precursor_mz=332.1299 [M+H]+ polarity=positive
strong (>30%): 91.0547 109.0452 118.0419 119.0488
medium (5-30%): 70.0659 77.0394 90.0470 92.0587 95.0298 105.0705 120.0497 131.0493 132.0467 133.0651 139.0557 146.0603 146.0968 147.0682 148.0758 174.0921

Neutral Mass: 331.1220
Candidate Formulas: C15H19F2NO5 (-1.5 ppm), C11H15F6N5 (-1.6 ppm), C18H18FNO4 (+1.9 ppm), C13H24F3NOS2 (-7.6 ppm), C12H23ClFNO6 (+8.5 ppm); 58 CHNOPSFCl formulas within 10 ppm
Formula: C18H18FNO4
Fragments: 147.0682 C9H9NO+, 119.0488 C8H7O+, 118.0419 C8H6O+, 109.0452 C7H6F+, 91.0547 C7H7+
Smiles: O=C(O)C1c2ccccc2OCCN1CCOc1ccccc1F
Name: 4-[2-(2-fluorophenoxy)ethyl]-2,3,4,5-tetrahydro-1,4-benzoxazepine-5-carboxylic acid
Instrument: Bruker timsTOF Pro 2
Collision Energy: 60 eV
Ccs: 173.1
